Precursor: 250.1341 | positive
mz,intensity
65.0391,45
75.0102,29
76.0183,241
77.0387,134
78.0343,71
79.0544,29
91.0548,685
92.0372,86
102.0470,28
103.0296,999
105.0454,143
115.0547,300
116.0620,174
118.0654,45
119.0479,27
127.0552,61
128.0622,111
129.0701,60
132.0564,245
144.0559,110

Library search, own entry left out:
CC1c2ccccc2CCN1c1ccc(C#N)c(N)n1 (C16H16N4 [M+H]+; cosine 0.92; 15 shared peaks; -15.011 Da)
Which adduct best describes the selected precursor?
[M+H]+
Candidate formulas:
C16H15N3 (+0.9 ppm), C6H13F2N9 (+2.5 ppm), C15H20ClN (-6.4 ppm); 8 CHNOPSFCl formulas within 10 ppm
What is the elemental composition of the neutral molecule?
C16H15N3
Canonical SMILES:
CC1c2ccccc2CCN1c1cccc(C#N)n1
MS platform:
Bruker timsTOF Pro 2
Collision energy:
60 eV
Collision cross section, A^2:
160.5
